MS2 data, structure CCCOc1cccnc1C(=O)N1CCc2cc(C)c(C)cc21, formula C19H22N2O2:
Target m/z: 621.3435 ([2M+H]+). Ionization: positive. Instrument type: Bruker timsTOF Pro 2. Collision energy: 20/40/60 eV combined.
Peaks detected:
strong (>30%): 311.1758 [C19H23N2O2+]
medium (5-30%): 136.0767 [C8H10NO+] 164.0711 [C9H10NO2+]
